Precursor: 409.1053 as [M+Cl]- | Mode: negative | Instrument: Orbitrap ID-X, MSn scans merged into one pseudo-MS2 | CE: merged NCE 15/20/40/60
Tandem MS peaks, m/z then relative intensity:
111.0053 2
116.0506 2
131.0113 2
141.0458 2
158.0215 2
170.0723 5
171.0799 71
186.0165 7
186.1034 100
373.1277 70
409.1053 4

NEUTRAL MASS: 374.1354
PRECURSOR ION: C19H17ClF3N4O-
FRAGMENTS: 373.1277 C19H16F3N4O-; 186.1034 C11H12N3-; 171.0799 C10H9N3-; 170.0723 C10H8N3-
NEUTRAL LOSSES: ClH (hydrogen chloride) to 373.1277
FORMULA: C19H17F3N4O
RDBE: 12
GROUPS: urea, benzene ring, pyrazole, aryl fluoride
SMILES: c1cccc(-c2c(C)nn(C)c2NC(=O)NCc2cc(F)c(F)c(F)c2)c1
